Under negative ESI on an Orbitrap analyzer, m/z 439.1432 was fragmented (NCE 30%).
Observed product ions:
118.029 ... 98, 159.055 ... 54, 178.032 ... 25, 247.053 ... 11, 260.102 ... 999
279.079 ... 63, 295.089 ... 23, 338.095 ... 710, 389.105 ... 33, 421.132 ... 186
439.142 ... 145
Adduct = [M-H]-
Formula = C22H24N4O4S
Groups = amide, phenol, methoxy, benzene ring, thiophene, pyrazole
Smiles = COCCNC(=O)c1c(NC(=O)c2cc(-c3ccccc3O)n[nH]2)sc2c1CCCC2
